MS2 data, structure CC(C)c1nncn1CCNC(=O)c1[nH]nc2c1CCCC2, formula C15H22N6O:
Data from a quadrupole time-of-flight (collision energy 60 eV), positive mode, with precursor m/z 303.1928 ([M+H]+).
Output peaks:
77.039 73
91.055 59
106.040 291 C5H4N3+
120.056 47 C6H6N3+
148.088 999 C8H10N3+
149.071 356 C8H9N2O+
192.114 36 C10H14N3O+
CCS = 173.1
